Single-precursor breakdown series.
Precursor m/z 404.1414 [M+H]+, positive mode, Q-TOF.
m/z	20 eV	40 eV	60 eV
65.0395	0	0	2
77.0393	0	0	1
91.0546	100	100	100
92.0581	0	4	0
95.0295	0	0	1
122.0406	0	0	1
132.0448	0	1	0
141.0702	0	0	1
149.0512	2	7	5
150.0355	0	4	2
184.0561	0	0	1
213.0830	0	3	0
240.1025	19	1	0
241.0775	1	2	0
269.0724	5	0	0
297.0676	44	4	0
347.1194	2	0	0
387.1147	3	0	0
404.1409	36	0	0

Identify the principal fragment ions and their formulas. 297.0676 C16H10FN2O3+; 240.1025 C15H14NO2+; 91.0546 C7H7+. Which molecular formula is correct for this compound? C23H18FN3O3. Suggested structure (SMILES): O=C(NCc1ccccc1)c1cccc(OCc2nc(-c3ccc(F)cc3)no2)c1. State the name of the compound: N-benzyl-3-{[3-(4-fluorophenyl)-1,2,4-oxadiazol-5-yl]methoxy}benzamide.
